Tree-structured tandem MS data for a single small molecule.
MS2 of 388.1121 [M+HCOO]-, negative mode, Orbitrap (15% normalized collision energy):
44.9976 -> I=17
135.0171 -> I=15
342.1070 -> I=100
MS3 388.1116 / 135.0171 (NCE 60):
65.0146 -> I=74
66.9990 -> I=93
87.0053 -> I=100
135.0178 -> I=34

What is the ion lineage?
C16H17F3N3O5-, minus C12H15NO5 gives C4H2F3N2-
Q: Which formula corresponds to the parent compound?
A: C15H16F3N3O3
Q: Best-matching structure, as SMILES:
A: COc1cc(OC)cc(C(=O)NCCn2ccc(C(F)(F)F)n2)c1
